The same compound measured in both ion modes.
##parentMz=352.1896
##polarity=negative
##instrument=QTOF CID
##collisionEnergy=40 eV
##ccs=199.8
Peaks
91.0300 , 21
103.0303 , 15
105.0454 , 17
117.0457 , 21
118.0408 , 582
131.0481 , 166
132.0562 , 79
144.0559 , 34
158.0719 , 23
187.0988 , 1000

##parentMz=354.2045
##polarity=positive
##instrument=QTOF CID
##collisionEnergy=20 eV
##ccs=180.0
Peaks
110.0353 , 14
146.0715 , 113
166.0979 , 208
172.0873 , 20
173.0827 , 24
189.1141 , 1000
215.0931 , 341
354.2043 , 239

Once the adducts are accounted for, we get 353.1969 from 352.1896 as [M-H]-; 353.1972 from 354.2045 as [M+H]+.
FORMULA: C18H23N7O
FRAGMENTS: from the [M-H]- precursor, 187.0988 C10H11N4-, 144.0559 C8H6N3-, 132.0562 C7H6N3-, 118.0408 C6H4N3-
SMILES: CC(C)Cn1cc(NC(=O)N2CCN(c3ccc(C#N)cn3)CC2)cn1
